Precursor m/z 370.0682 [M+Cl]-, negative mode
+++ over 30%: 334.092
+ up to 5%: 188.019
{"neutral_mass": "335.0991", "formula": "C17H18FNO3S", "neutral_losses": "ClH (hydrogen chloride) to 334.092", "groups": "alcohol; sulfonamide; benzene ring; aryl fluoride", "smiles": "Cc1cc(F)ccc1S(=O)(=O)NCC1(O)Cc2ccccc2C1", "instrument": "Orbitrap ID-X", "collision_energy": "15% (normalized)"}
